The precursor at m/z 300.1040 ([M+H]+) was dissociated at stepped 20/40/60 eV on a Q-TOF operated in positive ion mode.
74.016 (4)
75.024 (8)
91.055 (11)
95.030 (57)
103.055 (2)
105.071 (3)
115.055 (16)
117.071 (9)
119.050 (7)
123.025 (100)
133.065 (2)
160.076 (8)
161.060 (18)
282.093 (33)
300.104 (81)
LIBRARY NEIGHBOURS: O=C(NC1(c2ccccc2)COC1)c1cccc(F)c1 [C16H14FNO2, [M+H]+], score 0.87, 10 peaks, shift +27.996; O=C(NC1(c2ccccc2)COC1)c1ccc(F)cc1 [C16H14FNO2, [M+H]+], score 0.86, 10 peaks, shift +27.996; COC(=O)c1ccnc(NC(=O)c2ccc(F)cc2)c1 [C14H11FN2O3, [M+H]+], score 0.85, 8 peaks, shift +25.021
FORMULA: C17H14FNO3
FRAGMENTS: 282.093 C17H13FNO2+, 161.060 C10H9O2+, 123.025 C7H4FO+, 95.030 C6H4F+
SMILES: O=C(O)c1cccc2c1CCN(C(=O)c1ccc(F)cc1)C2
NAME: 2-(4-fluorobenzoyl)-1,2,3,4-tetrahydroisoquinoline-5-carboxylic acid
